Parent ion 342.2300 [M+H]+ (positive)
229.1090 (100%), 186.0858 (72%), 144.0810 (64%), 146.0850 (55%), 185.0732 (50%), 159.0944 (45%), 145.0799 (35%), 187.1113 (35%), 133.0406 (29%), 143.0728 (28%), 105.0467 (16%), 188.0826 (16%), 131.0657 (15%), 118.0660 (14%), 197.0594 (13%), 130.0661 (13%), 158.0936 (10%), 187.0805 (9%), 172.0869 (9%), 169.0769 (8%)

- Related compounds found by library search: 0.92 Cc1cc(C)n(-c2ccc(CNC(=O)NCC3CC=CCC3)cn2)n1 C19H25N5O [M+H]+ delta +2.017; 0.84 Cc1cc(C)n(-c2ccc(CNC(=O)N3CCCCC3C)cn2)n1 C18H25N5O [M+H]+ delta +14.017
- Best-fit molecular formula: C19H27N5O
- Peak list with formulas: 229.1090 C12H13N4O+; 197.0594 C11H7N3O+; 188.0826 C10H10N3O+; 185.0732 C11H9N2O+; 172.0869 C10H10N3+; 169.0769 C11H9N2+; 133.0406 C7H5N2O+; 105.0467 C6H5N2+
- Any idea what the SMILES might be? Cc1cc(C)n(-c2ccc(CNC(=O)N(C)CC3CCCC3)cn2)n1
- Which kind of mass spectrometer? Bruker timsTOF Pro 2
- CE: 60 eV
- Collision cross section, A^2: 193.1
